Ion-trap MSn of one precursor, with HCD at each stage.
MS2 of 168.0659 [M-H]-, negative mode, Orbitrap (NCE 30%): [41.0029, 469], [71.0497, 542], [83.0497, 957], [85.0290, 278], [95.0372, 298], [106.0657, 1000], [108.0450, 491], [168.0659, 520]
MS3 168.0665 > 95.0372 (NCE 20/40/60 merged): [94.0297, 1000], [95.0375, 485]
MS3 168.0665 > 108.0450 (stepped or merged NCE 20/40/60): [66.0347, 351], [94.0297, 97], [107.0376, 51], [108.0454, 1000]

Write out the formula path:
C8H10NO3- -(C3H5O2)-> C5H5NO-
C8H10NO3- -(C2H4O2)-> C6H6NO-
1. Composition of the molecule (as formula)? C8H11NO3
2. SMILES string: Cc1noc(C)c1CCC(=O)O
